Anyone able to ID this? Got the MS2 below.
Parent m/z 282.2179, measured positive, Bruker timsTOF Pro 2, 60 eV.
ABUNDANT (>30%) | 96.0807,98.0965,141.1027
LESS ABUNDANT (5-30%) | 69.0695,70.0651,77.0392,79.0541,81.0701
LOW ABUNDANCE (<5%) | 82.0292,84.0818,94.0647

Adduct [M+H]+ -> M = 282.2179 - 1.0073 = 281.2106 Da
Candidates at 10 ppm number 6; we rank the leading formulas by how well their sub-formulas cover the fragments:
C15H27N3O2 +1.1 ppm, 100%
C8H24FN9O +6.5 ppm, 27%
C8H27N9S -1.4 ppm, 24%
We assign C15H27N3O2, which fits the MS/MS peaks best (+1.1 ppm; RDBE = 4).
How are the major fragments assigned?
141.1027 C7H13N2O+, loss of C8H15NO
98.0965 C6H12N+, loss of C9H16N2O2
96.0807 C6H10N+, loss of C9H18N2O2
84.0818 C5H10N+, loss of C10H18N2O2; tetrahydropyridinium (piperidine type)
81.0701 C6H9+, loss of C9H19N3O2
79.0541 C6H7+, loss of C9H21N3O2
77.0392 C6H5+, loss of C9H23N3O2
70.0651 C4H8N+, loss of C11H20N2O2
69.0695 C5H9+, loss of C10H19N3O2
Proposed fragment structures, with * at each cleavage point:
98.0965 *CC1CCCN(*)C1
96.0807 *CC1CCCN(*)C1
84.0818 *C1CCCN(*)C1
Conclusion: 3-[(2,2-dimethylpropanamido)methyl]-N-(prop-2-en-1-yl)piperidine-1-carboxamide, C15H27N3O2, C=CCNC(=O)N1CCCC(CNC(=O)C(C)(C)C)C1.
